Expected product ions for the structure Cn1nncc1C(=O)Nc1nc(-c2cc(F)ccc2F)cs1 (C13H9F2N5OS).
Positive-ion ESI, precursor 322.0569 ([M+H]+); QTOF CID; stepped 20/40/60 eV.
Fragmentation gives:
84.057	58	C3H6N3+
107.030	3
127.036	28
151.002	3
163.997	5
168.026	5
170.000	10
171.008	9
184.003	4
191.008	17
211.998	8
225.030	13
239.010	100	C10H5F2N2OS+
322.058	71	C13H10F2N5OS+
